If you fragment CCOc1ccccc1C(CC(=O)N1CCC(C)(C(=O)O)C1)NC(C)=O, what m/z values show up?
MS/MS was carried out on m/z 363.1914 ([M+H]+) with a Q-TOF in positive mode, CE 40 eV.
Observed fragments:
high [above 30% of base peak] | 84.0818; 128.0713; 150.0922
mid [5-30%] | 110.0613; 147.0448; 149.0603; 156.0660; 192.1025; 262.1442
low [below 5%] | 82.0659; 85.0658; 130.0871
Collision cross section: 188.0
